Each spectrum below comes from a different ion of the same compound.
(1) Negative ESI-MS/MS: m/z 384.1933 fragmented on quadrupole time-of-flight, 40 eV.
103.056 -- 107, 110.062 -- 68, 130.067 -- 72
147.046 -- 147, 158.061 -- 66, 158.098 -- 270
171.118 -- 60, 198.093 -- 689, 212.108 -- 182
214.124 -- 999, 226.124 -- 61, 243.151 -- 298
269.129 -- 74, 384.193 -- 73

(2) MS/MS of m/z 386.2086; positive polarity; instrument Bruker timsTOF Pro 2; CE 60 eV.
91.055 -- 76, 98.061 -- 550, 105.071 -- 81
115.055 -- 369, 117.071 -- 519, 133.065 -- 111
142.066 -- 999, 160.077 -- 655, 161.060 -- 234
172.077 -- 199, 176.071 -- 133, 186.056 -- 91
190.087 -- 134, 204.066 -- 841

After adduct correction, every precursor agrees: 385.2006 from 384.1933 as [M-H]-; 385.2013 from 386.2086 as [M+H]+.
Q: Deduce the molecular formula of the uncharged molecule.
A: C21H27N3O4
Q: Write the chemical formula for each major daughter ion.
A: from the [M+H]+ precursor, 204.066 C11H10NO3+; 160.077 C10H10NO+; 142.066 C10H8N+; 117.071 C9H9+; 98.061 C5H8NO+
Q: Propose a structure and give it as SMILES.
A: O=C(O)c1cccc2c1CN(C(=O)C1CCCN(C(=O)N3CCCC3)C1)CC2
